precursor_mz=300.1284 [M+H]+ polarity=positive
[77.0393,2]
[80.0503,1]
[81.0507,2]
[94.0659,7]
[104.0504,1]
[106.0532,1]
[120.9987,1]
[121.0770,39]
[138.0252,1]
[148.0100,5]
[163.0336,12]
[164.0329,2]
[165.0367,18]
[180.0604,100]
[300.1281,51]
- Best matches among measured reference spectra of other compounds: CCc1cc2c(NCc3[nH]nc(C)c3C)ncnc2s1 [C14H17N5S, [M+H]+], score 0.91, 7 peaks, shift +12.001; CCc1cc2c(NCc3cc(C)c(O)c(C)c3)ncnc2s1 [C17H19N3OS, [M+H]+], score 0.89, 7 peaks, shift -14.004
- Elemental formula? C15H17N5S
- Precursor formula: C15H18N5S+
- Best-matching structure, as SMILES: CCc1cc2c(NC3CCCc4cn[nH]c43)ncnc2s1
- Instrument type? Bruker timsTOF Pro 2
- CE: 20/40/60 eV combined
- Collision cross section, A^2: 173.1
